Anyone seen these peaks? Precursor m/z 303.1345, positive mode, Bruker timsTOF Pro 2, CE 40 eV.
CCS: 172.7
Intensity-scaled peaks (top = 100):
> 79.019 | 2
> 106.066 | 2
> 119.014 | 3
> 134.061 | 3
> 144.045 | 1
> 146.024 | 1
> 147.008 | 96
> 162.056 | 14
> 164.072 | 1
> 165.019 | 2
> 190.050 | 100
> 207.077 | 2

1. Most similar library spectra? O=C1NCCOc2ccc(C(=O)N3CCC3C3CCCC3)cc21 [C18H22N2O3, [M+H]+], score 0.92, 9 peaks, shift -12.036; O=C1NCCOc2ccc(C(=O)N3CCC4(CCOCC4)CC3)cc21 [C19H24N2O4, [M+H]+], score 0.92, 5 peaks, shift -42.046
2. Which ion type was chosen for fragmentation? [M+H]+
3. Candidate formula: C16H18N2O4
4. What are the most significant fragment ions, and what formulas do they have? 190.050 C10H8NO3+; 162.056 C9H8NO2+; 147.008 C8H3O3+
5. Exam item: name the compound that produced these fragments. rac-7-[(1R,6R)-6-hydroxy-3-azabicyclo[4.1.0]heptane-3-carbonyl]-2,3,4,5-tetrahydro-1,4-benzoxazepin-5-one
6. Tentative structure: C1CN(C(=O)c2ccc3c(c2)C(=O)NCCO3)CC2CC12O
